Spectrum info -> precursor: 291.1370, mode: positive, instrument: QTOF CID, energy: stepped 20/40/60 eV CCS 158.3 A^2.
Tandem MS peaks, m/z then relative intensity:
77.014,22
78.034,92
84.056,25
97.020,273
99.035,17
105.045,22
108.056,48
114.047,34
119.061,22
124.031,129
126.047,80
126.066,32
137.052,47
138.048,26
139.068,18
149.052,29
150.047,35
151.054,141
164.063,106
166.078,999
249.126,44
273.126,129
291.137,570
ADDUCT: [M+H]+
FORMULA: C13H15FN6O
SMILES: CC(=O)Nc1ccn(C2CCN(c3ncc(F)cn3)C2)n1
